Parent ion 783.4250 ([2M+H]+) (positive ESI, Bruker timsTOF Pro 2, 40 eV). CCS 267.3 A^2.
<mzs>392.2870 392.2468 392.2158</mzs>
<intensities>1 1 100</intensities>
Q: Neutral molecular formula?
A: C18H28F3N3O3
Q: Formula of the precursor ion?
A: C36H57F6N6O6+
Q: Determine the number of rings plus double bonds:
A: 5
